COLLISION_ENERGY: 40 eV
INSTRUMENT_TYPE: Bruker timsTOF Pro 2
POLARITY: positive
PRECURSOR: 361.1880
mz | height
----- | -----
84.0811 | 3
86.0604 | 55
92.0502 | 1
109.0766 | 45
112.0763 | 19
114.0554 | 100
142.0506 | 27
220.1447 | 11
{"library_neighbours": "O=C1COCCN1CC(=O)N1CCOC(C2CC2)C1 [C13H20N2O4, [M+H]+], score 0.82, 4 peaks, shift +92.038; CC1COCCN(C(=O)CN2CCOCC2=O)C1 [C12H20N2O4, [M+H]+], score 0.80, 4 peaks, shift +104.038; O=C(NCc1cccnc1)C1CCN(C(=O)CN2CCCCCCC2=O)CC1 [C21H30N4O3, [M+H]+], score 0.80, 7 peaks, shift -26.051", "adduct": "[M+H]+", "formula": "C18H24N4O4", "fragments": "114.0554 C5H8NO2+; 109.0766 C6H9N2+; 86.0604 C4H8NO+", "smiles": "Cc1ccnc(NC(=O)C2CCN(C(=O)CN3CCOCC3=O)CC2)c1", "name": "N-(4-methylpyridin-2-yl)-1-[2-(3-oxomorpholin-4-yl)acetyl]piperidine-4-carboxamide"}
